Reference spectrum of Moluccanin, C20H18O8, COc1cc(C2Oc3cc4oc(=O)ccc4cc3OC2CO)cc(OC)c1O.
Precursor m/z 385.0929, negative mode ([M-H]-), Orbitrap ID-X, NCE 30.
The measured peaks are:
• (148.0159 m/z, 2)
• (176.0107 m/z, 100)
• (177.0185 m/z, 33)
